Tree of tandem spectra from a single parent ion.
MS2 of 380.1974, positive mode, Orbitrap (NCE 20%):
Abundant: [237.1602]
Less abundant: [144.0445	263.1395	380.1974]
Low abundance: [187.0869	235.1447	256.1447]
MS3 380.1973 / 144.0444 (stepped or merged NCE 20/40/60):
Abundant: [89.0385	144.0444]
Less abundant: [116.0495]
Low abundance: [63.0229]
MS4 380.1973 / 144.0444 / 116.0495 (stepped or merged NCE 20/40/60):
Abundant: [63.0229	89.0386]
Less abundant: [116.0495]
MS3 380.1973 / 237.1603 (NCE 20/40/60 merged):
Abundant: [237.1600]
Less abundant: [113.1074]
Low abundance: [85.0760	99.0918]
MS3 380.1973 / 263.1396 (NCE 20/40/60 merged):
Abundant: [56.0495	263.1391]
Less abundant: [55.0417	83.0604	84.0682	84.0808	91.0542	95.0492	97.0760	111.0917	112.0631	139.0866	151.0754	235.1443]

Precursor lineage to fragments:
C22H26N3O3+, minus C13H20N2O2 gives C9H6NO+, minus CO gives C8H6N+
C22H26N3O3+, minus C9H5NO gives C13H21N2O2+
C22H26N3O3+, minus C8H7N gives C14H19N2O3+
1. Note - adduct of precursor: [M+H]+
2. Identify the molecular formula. C22H25N3O3
3. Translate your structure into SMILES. COc1ccc(OCCN2CCN(C(=O)c3cc4ccccc4[nH]3)CC2)cc1
